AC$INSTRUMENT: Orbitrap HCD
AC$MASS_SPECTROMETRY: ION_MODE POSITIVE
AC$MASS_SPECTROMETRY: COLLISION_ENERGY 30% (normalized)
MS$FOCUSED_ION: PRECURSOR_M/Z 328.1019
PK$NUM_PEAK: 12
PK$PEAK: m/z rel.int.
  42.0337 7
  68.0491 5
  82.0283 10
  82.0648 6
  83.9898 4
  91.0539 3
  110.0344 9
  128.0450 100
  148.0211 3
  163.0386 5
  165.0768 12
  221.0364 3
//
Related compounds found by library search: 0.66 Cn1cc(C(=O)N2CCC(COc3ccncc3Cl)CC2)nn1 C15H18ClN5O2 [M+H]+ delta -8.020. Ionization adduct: [M+H]+. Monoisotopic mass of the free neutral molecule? 327.0943. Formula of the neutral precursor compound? C13H12F3N5O2. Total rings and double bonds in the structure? 9. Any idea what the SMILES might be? c1(C(=O)N2CC(Oc3ccnc(C(F)(F)F)c3)C2)cn(C)nn1.
